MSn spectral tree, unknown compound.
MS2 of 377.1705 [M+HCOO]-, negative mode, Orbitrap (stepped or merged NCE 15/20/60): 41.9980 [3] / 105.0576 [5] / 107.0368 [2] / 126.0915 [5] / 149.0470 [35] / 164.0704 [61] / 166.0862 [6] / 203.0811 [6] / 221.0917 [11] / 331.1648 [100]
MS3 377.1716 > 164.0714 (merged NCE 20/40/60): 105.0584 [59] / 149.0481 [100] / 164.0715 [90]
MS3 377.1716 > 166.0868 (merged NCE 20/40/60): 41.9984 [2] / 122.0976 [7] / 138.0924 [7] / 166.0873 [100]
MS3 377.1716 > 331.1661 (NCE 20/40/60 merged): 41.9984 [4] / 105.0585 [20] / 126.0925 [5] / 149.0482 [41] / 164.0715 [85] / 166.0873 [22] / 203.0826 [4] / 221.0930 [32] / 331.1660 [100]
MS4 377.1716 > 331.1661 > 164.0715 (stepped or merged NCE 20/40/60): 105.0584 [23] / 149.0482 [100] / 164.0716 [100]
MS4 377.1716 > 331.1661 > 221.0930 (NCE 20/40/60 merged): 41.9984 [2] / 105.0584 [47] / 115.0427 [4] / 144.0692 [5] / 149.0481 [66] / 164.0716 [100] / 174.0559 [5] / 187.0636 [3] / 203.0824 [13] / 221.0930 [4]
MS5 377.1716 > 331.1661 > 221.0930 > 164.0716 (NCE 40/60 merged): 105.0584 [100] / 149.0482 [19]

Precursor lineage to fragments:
C19H25N2O6- -(C10H15NO4)-> C9H10NO2-
C19H25N2O6- -(C10H13NO4)-> C9H12NO2-
C19H25N2O6- -(CH2O2)-> C18H23N2O4- -(C9H13NO2)-> C9H10NO2-
C19H25N2O6- -(CH2O2)-> C18H23N2O4- -(C7H10O)-> C11H13N2O3- -(C2H3NO)-> C9H10NO2-
Formula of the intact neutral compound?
C18H24N2O4
Any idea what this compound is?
Methyl 4-(2-(cyclohexanecarboxamido)acetamido)-3-methylbenzoate
Proposed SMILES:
COC(=O)c1ccc(NC(=O)CNC(=O)C2CCCCC2)c(C)c1
